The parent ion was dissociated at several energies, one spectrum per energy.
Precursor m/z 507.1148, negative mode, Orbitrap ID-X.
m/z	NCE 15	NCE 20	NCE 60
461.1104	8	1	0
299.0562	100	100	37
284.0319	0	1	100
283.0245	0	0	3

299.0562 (C16H11O6-) is most intense at low collision energy but is overtaken by 284.0319 (C15H8O6-) at high collision energy.
- Selected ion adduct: [M+HCOO]-
- Formula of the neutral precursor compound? C22H22O11
- What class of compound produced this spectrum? Flavonoids
- Which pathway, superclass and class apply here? Shikimates and Phenylpropanoids / Flavonoids / Flavones
- Structure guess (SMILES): COc1ccc(-c2cc(=O)c3c(O)cc(OC4OC(CO)C(O)C(O)C4O)cc3o2)cc1O
- Taxa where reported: Ferulopsis hystrix, Galium verum and others
